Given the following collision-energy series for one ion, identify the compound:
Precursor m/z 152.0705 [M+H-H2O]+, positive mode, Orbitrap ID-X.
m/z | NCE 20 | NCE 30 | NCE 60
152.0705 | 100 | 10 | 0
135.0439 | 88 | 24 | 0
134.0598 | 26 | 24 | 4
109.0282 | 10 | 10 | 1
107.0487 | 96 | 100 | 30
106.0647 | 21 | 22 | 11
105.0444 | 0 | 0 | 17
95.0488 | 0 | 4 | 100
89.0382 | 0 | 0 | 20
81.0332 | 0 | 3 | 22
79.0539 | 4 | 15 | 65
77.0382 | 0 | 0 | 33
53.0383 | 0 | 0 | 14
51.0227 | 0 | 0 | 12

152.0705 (C8H10NO2+) dominates at low energy and 95.0488 (C6H7O+) at high energy.
Which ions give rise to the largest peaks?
135.0439 C8H7O2+, 134.0598 C8H8NO+, 107.0487 C7H7O+, 106.0647 C7H8N+, 95.0488 C6H7O+, 89.0382 C7H5+, 81.0332 C5H5O+, 79.0539 C6H7+
Elemental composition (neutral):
C8H11NO3
Molecule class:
Benzenediols
Putative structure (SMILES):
NCC(O)c1ccc(O)c(O)c1
Title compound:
norepinephrine
Where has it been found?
Vicia faba, Portulaca oleracea, among others
